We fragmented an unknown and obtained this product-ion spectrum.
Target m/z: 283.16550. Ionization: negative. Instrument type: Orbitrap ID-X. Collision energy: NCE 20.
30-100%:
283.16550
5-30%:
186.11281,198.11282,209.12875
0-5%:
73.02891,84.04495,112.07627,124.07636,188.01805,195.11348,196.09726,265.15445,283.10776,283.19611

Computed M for [M-H]-: 283.16550 + 1.0073 = 284.1728
Accurate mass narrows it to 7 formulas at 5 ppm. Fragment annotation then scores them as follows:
C8H25N6O3P +0.7 ppm, 54%
C12H26F2N2OS -2.2 ppm, 75%
C14H24N2O4 -2.9 ppm, 97%
Peak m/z 209.12875 is consistent with C11H17N2O2-, a subformula of C14H24N2O4 but not of C12H26F2N2OS.
With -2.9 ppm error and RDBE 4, C14H24N2O4 fits the fragments better than the alternatives.
With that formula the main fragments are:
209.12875 C11H17N2O2-, loss of C3H6O2 (methyl acetate or propionic acid)
198.11282 C10H16NO3-, loss of C4H7NO
186.11281 C9H16NO3-, loss of C5H7NO
84.04495 C4H6NO-, loss of C10H17NO3
In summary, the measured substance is OCC(C)(O)CNC(=O)C1CCCN(C(=O)C2CC2)C1, of composition C14H24N2O4.
